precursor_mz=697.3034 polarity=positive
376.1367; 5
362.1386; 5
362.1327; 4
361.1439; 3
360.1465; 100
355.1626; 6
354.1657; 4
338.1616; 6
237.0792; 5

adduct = [2M+Na]+
neutral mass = 337.1557
formula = C17H24ClN3O2
fragments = 237.0792 C12H14ClN2O+
groups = amide, methoxy, tertiary amine, pyridine, pyrrolidine, aryl chloride
smiles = COC1CCN(C2CCCC2N(C)C(=O)c2cncc(Cl)c2)C1
instrument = Bruker timsTOF Pro 2
collision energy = stepped 20/40/60 eV
ccs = 248.1
